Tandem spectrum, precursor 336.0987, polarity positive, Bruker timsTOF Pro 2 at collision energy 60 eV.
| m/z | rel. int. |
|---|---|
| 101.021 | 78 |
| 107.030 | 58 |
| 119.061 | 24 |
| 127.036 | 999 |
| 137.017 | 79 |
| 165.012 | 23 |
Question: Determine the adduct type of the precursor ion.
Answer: [M+H]+
Question: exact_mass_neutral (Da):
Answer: 335.0904
Question: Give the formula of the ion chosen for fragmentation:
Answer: C16H16F2N3OS+
Question: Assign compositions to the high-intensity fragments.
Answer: 127.036 C7H5F2+
Question: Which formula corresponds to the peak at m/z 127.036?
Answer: C7H5F2+
Question: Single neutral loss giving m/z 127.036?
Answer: C9H11N3OS
Question: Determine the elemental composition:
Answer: C16H15F2N3OS
Question: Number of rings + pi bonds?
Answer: 10
Question: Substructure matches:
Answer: lactam; thioether; benzene ring; pyrimidine; aryl fluoride
Question: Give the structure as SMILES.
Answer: S(c1ncccn1)C1CCCN(Cc2ccc(F)cc2F)C1=O
